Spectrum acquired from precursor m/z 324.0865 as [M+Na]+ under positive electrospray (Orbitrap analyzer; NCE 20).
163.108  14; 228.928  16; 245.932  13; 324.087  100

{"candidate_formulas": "C14H12FN5O2 (-0.7 ppm), C8H20ClN5O3S (-0.9 ppm), C9H12F5N5O (+3.6 ppm), C9H21ClN3O4P (+4.8 ppm); 20 CHNOPSFCl formulas within 5 ppm", "formula": "C14H12FN5O2"}
